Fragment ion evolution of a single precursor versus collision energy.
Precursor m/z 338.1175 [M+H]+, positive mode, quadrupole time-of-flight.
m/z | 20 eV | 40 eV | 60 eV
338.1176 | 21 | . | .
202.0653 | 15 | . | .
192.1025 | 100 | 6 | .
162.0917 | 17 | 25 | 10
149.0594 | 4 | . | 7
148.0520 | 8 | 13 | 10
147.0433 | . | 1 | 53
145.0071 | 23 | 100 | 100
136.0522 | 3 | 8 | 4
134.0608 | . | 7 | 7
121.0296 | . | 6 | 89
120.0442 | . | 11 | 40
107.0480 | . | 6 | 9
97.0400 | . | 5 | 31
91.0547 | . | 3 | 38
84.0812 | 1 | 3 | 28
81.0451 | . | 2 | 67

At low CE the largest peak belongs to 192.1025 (C11H14NO2+); by high CE, 145.0071 (C4H5N2O2S+) is largest.
Fragments: 192.1025 C11H14NO2+, 162.0917 C10H12NO+, 147.0433 C9H7O2+, 145.0071 C4H5N2O2S+, 121.0296 C7H5O2+, 91.0547 C7H7+, 84.0812 C5H10N+, 81.0451 C4H5N2+
Formula: C15H19N3O4S
Smiles: CCN(CC1COc2ccccc2O1)S(=O)(=O)c1cnn(C)c1
Name: N-[(2,3-dihydro-1,4-benzodioxin-2-yl)methyl]-N-ethyl-1-methyl-1H-pyrazole-4-sulfonamide
